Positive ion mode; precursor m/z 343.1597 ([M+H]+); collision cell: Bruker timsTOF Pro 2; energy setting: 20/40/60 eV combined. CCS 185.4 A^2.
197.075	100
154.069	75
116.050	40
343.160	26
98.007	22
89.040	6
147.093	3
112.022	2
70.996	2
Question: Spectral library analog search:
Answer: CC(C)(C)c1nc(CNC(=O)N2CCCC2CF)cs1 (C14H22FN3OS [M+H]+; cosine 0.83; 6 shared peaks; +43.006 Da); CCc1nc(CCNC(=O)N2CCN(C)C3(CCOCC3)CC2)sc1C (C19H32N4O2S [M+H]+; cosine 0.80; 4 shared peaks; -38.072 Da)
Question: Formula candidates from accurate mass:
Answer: C12H21F3N4O4 (+2.7 ppm), C18H22N4OS (+2.9 ppm), C12H27N2O7P (-9.2 ppm), C11H27N4O4PS (+9.8 ppm); 55 CHNOPSFCl formulas within 10 ppm
Question: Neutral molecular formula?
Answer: C18H22N4OS
Question: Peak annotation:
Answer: 197.075 C9H13N2OS+; 154.069 C8H12NS+; 147.093 C9H11N2+; 116.050 C8H6N+; 98.007 C4H4NS+; 89.040 C7H5+
Question: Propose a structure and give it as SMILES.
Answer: CN(Cc1ccc(C#N)cc1)C(=O)NCc1csc(C(C)(C)C)n1
